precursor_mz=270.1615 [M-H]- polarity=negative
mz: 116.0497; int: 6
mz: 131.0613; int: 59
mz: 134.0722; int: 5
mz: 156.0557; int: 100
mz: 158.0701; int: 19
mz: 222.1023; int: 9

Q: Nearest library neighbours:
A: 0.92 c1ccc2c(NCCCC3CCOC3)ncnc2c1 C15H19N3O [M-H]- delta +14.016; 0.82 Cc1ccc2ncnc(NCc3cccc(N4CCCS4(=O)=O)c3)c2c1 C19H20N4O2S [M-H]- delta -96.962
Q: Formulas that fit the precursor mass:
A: C8H23ClFN7 (+0.1 ppm), C16H21N3O (+1.2 ppm), C11H21F4N3 (+6.0 ppm); 8 CHNOPSFCl formulas within 10 ppm
Q: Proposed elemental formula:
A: C16H21N3O
Q: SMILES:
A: CCOC1CCCC1Nc1ncnc2ccc(C)cc12
Q: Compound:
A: rac-N-[(1R,2R)-2-ethoxycyclopentyl]-6-methylquinazolin-4-amine
Q: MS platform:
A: Bruker timsTOF Pro 2
Q: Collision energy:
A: 60 eV
Q: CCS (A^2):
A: 170.2
